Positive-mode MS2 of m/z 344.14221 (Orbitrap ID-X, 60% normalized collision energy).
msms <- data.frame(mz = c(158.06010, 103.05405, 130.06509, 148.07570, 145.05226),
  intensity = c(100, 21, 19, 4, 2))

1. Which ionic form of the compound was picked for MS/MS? [M+H]+
2. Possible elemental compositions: C18H21N3O2S (-1.5 ppm), C11H24ClFN5O2P (+2.7 ppm), C9H20F2N7O3P (+4.7 ppm), C12H26ClN3O4S (+4.9 ppm); 30 CHNOPSFCl formulas within 5 ppm
3. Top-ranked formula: C18H21N3O2S
4. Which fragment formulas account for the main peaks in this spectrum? 158.06010 C10H8NO+, 130.06509 C9H8N+
5. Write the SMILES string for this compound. c1cc(C)c2[nH]c(C(=O)N3CSCC3C(=O)NCC3CC3)cc2c1
